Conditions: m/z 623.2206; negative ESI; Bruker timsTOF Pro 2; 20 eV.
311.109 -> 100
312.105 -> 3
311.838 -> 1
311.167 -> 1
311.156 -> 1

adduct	[2M-H]-
neutral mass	312.1144
formula	C14H20N2O4S
